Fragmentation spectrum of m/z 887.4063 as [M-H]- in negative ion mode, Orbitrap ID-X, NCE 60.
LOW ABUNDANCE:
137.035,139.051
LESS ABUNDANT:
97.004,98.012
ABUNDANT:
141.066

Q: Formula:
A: C49H54F2N8O6
Q: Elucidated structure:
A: COC(=O)NC(C(=O)N1CC2(CC2)CC1c1ncc(-c2ccc3c(c2)C(F)(F)c2cc(-c4ccc5nc(C6C7CCC(C7)N6C(=O)C(NC(=O)OC)C(C)C)[nH]c5c4)ccc2-3)[nH]1)C(C)C
Q: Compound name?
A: Ledipasvir
